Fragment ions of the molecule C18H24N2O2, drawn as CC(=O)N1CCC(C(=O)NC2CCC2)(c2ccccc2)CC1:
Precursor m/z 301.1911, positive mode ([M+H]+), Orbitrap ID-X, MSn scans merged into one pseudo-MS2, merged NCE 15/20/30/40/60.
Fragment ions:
42.0338=5 (C2H4N+)
43.0179=14 (C2H3O+)
56.0494=10 (C3H6N+)
72.0443=20 (C3H6NO+)
91.0542=5 (C7H7+)
102.0464=3 (C8H6+)
115.0542=3 (C9H7+)
128.0620=16 (C10H8+)
131.0855=6 (C10H11+)
143.0855=22 (C11H11+)
160.1121=22 (C11H14N+)
202.1228=100 (C13H16NO+)
301.1914=53 (C18H25N2O2+)
